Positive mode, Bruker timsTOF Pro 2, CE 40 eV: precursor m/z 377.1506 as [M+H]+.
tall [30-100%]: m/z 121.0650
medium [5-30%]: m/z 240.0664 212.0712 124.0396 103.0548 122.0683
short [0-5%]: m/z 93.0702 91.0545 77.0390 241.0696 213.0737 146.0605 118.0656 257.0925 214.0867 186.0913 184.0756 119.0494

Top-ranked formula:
C22H20N2O4
Proposed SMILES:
O=C1Cc2ccccc2N1Cc1ccoc1C(=O)NC1CCCc2occc21
Name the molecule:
3-[(2-oxo-2,3-dihydro-1H-indol-1-yl)methyl]-N-(4,5,6,7-tetrahydro-1-benzofuran-4-yl)furan-2-carboxamide
